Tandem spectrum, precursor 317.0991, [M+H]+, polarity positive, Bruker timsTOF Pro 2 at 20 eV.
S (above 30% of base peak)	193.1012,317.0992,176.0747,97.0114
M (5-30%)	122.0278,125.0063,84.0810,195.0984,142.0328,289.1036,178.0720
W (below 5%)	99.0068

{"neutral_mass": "316.0915", "fragments": "193.1012 C7H17N2O2S+; 176.0747 C7H14NO2S+; 97.0114 C5H5S+", "diagnostic_ions": "84.0810 = tetrahydropyridinium (piperidine type)", "formula": "C13H20N2O3S2", "groups": "amide; sulfonamide; piperidine; thiophene", "smiles": "CCS(=O)(=O)N1CCC(NC(=O)Cc2cccs2)CC1"}
